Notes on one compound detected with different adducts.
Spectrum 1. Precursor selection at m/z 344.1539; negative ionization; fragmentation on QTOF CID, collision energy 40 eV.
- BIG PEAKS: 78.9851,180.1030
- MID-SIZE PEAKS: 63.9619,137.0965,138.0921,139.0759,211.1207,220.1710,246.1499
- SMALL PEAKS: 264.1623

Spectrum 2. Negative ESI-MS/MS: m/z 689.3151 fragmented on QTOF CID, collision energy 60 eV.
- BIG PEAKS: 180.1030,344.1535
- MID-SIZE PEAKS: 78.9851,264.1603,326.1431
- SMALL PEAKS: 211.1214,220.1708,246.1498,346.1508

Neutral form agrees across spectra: 345.1612 from 344.1539 as [M-H]-, 345.1612 from 689.3151 as [2M-H]-.
What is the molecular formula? C16H27NO5S
Give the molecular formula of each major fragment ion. from the [2M-H]- precursor, 344.1535 C16H26NO5S-; 326.1431 C16H24NO4S-; 264.1603 C15H22NO3-; 180.1030 C10H14NO2-; 78.9851 CH3O2S-
Enter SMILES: CS(=O)(=O)CC1CCCN1C(=O)CC1(CC(=O)O)CCCCC1
